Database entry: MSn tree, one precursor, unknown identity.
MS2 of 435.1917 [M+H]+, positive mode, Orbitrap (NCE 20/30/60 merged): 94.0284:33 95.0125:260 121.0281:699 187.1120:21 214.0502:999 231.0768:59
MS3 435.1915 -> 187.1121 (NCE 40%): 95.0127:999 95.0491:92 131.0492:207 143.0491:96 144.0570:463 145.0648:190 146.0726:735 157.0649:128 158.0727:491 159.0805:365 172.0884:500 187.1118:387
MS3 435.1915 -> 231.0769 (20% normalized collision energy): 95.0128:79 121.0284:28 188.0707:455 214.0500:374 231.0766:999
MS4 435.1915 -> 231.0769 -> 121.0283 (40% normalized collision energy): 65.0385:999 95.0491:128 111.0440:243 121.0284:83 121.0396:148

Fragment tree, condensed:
C25H27N2O5+ -(C12H12N2O4)-> C13H15O+
C25H27N2O5+ -(C13H16O2)-> C12H11N2O3+ -(C5H6N2O)-> C7H5O2+
Formula: C25H26N2O5
Class: Benzenoids > Benzene and substituted derivatives > Anilides
Smiles: COc1ccc(C2(CNC(=O)c3ccc(NC(=O)c4ccco4)cc3)CCOCC2)cc1
Name: JW 55
